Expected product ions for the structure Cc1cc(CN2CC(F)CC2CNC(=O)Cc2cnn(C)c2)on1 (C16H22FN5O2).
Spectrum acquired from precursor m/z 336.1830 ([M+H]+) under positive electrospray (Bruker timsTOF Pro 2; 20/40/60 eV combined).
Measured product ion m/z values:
{"ms2": {"68.050": [3, "C4H6N+"], "80.050": 2, "82.066": [7, "C5H8N+"], "94.066": [10, "C6H8N+"], "95.061": 31, "96.045": [31, "C5H6NO+"], "102.072": [6, "C5H9FN+"], "114.072": [14, "C6H9FN+"], "123.056": [4, "C6H7N2O+"], "128.088": [3, "C7H11FN+"], "177.103": [6, "C10H13N2O+"], "197.109": [52, "C10H14FN2O+"], "214.135": [8, "C10H17FN3O+"], "253.146": [8, "C12H18FN4O+"], "316.177": [3, "C16H22N5O2+"], "336.184": [100, "C16H23FN5O2+"]}}
Ion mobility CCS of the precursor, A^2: 180.8
